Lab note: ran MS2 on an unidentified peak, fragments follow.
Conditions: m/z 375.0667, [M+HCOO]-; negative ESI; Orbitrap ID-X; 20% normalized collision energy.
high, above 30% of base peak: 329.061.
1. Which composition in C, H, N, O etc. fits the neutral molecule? C16H12ClFN4O
2. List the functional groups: amide, benzene ring, pyridine, pyrazole, aryl fluoride, aryl chloride
3. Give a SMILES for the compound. O=C(NCc1ccc(F)c(Cl)c1)c1ccc(-n2cccn2)nc1
